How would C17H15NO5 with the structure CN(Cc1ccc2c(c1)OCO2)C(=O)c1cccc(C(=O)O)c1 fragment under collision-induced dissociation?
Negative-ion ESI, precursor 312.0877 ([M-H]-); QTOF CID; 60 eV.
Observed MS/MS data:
77.040:90[C6H5-] 105.035:13[C7H5O-] 106.043:11[C7H6O-] 107.050:11[C7H7O-] 118.030:100[C7H4NO-] 120.046:5[C7H6NO-] 121.028:10[C7H5O2-] 132.044:7[C8H6NO-] 134.058:15 134.062:26[C8H8NO-] 146.021:6 146.026:34[C8H4NO2-] 147.034:17[C8H5NO2-] 161.048:5 190.065:5[C14H8N-] 195.046:5
Ion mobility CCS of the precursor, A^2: 178.2
